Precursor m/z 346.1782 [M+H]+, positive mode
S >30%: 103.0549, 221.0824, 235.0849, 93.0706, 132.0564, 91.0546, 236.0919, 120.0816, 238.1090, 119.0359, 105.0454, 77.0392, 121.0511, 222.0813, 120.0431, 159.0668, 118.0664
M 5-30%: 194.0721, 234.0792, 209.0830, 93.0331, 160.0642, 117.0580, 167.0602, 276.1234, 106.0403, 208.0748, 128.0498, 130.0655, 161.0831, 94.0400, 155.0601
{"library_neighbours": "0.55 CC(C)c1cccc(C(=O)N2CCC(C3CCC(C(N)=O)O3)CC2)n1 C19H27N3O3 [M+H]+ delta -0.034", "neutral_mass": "345.1702", "candidate_formulas": "C16H28NO5P (+1.2 ppm), C10H28ClN7O2S (-1.3 ppm), C19H19N7 (+2.1 ppm), C10H22F3N7O3 (-7.8 ppm); 48 CHNOPSFCl formulas within 10 ppm", "formula": "C19H19N7", "name": "9-cyclopropyl-N-({2-[(1H-imidazol-1-yl)methyl]phenyl}methyl)-9H-purin-6-amine", "smiles": "c1ccc(CNc2ncnc3c2ncn3C2CC2)c(Cn2ccnc2)c1", "instrument": "Bruker timsTOF Pro 2", "collision_energy": "60 eV", "ccs": "180.8"}
